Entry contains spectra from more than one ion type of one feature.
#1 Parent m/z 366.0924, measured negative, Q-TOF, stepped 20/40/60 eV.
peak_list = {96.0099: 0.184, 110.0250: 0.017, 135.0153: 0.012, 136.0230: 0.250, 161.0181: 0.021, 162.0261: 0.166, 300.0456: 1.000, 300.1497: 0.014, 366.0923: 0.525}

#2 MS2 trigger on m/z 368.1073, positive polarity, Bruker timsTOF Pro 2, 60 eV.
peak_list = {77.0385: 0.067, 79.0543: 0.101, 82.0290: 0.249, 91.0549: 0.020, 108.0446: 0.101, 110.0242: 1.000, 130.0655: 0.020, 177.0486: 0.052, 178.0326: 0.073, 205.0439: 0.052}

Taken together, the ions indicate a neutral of 367.0997 from 366.0924 as [M-H]-; 367.1000 from 368.1073 as [M+H]+.
Q: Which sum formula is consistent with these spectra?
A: C19H17N3O3S
Q: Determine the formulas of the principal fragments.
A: from the [M-H]- precursor, 300.0456 C14H10N3O3S-, 162.0261 C8H6N2S-, 136.0230 C7H6NS-, 96.0099 C4H2NO2-
Q: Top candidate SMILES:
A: N#Cc1c(NC(=O)CN2C(=O)C3C4C=CC(C4)C3C2=O)sc2c1CCC2
Q: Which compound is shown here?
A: N-{3-cyano-4H,5H,6H-cyclopenta[b]thiophen-2-yl}-2-{3,5-dioxo-4-azatricyclo[5.2.1.0,2,6]dec-8-en-4-yl}acetamide
